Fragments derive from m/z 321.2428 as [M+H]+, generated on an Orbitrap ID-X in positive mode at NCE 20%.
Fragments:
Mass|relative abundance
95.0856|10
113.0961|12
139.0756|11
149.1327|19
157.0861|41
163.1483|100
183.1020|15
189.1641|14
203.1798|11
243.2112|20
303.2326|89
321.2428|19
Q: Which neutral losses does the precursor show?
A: H2O (water) to 303.2326
Q: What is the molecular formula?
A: C20H32O3
Q: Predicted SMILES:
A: C1(C)(CC(=O)O)CCC2(O1)C(C)=CCC1C(C)(C)CCCC12C
Q: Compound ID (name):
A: Grindelic acid
